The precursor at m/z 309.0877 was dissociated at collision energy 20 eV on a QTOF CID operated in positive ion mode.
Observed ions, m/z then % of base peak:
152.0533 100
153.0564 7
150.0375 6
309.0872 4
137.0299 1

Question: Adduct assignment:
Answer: [M+H]+
Question: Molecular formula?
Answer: C15H14F2N2OS
Question: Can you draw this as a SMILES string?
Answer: C(=O)(NC(c1nc(C)cs1)C1CC1)c1cccc(F)c1F
